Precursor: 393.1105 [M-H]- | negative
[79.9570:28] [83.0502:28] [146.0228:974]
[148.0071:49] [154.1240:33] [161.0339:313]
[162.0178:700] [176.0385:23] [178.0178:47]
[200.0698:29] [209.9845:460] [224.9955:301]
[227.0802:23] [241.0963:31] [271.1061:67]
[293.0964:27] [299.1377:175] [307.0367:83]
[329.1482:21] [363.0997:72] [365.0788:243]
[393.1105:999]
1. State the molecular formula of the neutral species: C16H21F3N2O4S
2. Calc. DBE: 6
3. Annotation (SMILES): O=S(=O)(NC(C1CCCO1)C1(CO)CCC1)c1cccnc1C(F)(F)F
4. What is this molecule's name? N-{[1-(hydroxymethyl)cyclobutyl](oxolan-2-yl)methyl}-2-(trifluoromethyl)pyridine-3-sulfonamide
5. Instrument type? Bruker timsTOF Pro 2
6. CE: 40 eV
7. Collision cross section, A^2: 178.6
